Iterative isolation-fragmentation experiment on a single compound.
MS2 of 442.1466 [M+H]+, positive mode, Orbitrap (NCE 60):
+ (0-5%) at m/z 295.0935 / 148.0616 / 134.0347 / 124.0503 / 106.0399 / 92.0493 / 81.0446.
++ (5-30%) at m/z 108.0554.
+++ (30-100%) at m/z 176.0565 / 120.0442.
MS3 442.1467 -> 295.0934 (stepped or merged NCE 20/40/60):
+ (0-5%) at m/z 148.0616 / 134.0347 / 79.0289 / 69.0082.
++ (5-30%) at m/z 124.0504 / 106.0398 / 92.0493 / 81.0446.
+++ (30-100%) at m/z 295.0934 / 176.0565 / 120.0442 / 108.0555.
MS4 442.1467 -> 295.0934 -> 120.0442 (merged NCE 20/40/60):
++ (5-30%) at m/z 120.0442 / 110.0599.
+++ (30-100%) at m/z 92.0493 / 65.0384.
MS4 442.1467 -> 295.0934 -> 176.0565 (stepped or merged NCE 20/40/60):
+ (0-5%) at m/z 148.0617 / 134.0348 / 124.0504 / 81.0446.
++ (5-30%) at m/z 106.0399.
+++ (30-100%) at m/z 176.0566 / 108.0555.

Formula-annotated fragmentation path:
C19H20N7O6+ -(C5H9NO4)-> C14H11N6O2+ -(C7H5N5O)-> C7H6NO+
C19H20N7O6+ -(C5H9NO4)-> C14H11N6O2+ -(C7H5NO)-> C7H6N5O+
{"formula": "C19H19N7O6", "np_class": "Alkaloids; Pseudoalkaloids; pteridine alkaloids", "smiles": "Nc1nc(=O)c2nc(CNc3ccc(C(=O)NC(CCC(=O)O)C(=O)O)cc3)cnc2[nH]1", "name": "2-((4-((2-Amino-4-Oxo-1H-Pteridin-6-Yl)Methylamino)Benzoyl)Amino)Pentanedioic Acid"}
